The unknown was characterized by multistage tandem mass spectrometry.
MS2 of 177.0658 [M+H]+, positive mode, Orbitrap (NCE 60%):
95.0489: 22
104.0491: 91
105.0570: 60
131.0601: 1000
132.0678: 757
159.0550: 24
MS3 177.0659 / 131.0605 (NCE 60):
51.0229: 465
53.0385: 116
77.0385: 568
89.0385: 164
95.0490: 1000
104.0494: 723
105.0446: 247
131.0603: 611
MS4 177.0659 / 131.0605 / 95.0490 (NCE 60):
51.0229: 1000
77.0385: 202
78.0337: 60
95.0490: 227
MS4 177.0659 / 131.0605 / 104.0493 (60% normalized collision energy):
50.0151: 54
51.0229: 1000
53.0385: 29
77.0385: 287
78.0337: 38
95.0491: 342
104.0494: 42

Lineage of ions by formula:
C9H9N2O2+, minus CH2O2 gives C8H7N2+, minus CHN gives C7H6N+
FORMULA: C9H8N2O2
SMILES: O=C(O)Cc1ccc2nc[nH]c2c1
